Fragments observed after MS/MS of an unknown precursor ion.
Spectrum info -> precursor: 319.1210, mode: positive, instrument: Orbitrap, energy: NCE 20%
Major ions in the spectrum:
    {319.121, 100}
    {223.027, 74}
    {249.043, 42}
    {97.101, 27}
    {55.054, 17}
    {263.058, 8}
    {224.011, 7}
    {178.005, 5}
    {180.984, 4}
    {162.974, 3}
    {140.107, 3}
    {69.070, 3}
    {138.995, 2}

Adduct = [M+H]+
Formula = C17H19ClN2O2
Groups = amide; benzene ring; piperidine; aryl chloride
Smiles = CC1CCCC(C)N1C(=O)c1cc(-c2ccccc2Cl)on1
